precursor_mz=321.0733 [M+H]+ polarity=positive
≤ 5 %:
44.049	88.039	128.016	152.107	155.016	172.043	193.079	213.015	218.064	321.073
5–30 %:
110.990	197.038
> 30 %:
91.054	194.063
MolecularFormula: C15H16N2O2S2
Substance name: N-[benzyl(2-hydroxyethyl)carbamothioyl]thiophene-2-carboxamide
SMILES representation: O=C(NC(=S)N(CCO)Cc1ccccc1)c1cccs1
Which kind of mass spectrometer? Orbitrap ID-X
Energy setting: 20% (normalized)
